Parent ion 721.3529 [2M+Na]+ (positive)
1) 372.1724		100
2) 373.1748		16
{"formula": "C18H27N3O2S", "precursor_ion": "C36H54N6NaO4S2+", "instrument": "Bruker timsTOF Pro 2", "collision_energy": "40 eV", "ccs": "261.8"}
